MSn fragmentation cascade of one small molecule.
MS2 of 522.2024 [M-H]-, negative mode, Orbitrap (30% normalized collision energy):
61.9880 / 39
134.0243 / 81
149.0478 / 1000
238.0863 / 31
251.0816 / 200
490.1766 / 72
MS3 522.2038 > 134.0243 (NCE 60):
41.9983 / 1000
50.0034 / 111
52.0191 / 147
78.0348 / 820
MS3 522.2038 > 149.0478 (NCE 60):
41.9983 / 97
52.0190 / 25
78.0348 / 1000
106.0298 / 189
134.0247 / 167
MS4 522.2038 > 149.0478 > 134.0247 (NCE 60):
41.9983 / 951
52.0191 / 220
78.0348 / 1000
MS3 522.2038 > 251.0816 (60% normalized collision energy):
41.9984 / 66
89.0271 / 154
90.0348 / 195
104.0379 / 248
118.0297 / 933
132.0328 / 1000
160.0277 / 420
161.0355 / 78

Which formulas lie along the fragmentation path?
C31H28N3O5- -(C24H24N2O3)-> C7H4NO2-
C31H28N3O5- -(C23H21N2O3)-> C8H7NO2- -(CH3)-> C7H4NO2-
C31H28N3O5- -(C16H17NO3)-> C15H11N2O2-
FORMULA: C31H29N3O5
SMILES: c1ccccc1CN1C(=O)c2c(O)cccc2NC1c1ccc(OC)c(COc2ccc(NC(C)=O)cc2)c1
